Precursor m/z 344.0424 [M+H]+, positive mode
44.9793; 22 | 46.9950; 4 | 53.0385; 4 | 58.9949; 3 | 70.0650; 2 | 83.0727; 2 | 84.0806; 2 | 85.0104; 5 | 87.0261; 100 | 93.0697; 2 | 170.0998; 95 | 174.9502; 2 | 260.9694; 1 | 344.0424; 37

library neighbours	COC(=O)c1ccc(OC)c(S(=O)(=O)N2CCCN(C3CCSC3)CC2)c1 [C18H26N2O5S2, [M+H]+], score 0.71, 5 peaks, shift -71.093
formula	C13H18BrN3OS
fragments	170.0998 C9H16NS+, 87.0261 C4H7S+, 85.0104 C4H5S+, 53.0385 C4H5+, 46.9950 CH3S+, 44.9793 CHS+
rdbe	6
smiles	Brc1cnc(OC2CCN(C3CCSC3)CC2)nc1
instrument	Orbitrap ID-X, MSn scans merged into one pseudo-MS2
collision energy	merged NCE 20/30/40/60
